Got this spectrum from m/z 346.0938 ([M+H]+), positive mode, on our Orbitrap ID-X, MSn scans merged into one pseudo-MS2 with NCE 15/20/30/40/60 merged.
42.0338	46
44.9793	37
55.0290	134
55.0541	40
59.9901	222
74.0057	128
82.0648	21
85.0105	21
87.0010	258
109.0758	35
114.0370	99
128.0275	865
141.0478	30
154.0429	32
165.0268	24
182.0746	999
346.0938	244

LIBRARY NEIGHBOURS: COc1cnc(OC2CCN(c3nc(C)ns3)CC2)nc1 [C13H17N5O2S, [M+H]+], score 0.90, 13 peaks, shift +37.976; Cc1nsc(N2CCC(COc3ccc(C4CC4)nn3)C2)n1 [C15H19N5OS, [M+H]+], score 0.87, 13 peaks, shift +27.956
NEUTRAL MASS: 345.0871
FORMULA: C13H14F3N5OS
SMILES: Cc1nsc(N2CCC(Oc3nccc(C(F)(F)F)n3)CC2)n1
